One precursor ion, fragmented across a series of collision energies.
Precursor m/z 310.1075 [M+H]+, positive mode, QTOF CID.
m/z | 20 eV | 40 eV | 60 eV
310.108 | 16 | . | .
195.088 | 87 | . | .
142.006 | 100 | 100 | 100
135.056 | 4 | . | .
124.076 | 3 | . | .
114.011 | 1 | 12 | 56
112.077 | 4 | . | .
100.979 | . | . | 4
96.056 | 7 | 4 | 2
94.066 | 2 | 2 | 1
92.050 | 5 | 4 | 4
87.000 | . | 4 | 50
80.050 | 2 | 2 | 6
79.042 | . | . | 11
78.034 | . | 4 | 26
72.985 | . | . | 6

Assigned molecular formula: C13H16ClN5O2. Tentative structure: COC1CN(C(=O)c2cc(Cl)cn2C)CC1c1c[nH]nn1.
